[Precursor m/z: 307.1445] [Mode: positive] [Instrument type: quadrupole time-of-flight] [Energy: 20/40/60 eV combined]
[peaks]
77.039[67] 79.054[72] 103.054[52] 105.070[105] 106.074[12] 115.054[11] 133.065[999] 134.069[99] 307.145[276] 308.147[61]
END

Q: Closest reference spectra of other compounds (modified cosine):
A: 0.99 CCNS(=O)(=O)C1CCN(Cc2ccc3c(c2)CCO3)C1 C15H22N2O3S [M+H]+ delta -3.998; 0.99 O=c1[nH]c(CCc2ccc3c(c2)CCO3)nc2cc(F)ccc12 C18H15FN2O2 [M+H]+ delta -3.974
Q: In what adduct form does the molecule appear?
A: [M+H]+
Q: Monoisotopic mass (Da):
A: 306.1368
Q: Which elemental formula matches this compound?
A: C19H18N2O2
Q: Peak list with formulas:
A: 133.065 C9H9O+; 105.070 C8H9+; 103.054 C8H7+; 79.054 C6H7+; 77.039 C6H5+
Q: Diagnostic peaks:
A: 77.039 = phenyl
Q: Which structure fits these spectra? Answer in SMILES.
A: Cc1ccc2nc(CCc3ccc4c(c3)CCO4)[nH]c(=O)c2c1
